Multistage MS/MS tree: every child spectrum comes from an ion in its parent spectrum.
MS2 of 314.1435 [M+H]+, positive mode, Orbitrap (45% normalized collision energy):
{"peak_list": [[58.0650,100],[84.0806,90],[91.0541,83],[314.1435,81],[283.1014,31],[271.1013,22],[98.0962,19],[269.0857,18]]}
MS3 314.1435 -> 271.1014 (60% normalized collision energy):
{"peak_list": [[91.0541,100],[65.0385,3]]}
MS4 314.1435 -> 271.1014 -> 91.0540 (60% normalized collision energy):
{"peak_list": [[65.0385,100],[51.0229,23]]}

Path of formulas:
C16H20N5S+ -(C2H5N)-> C14H15N4S+ -(C7H8N4S)-> C7H7+
{"formula": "C16H19N5S", "smiles": "CN1CCCC(c2nnc3sc(Cc4ccccc4)nn23)C1"}
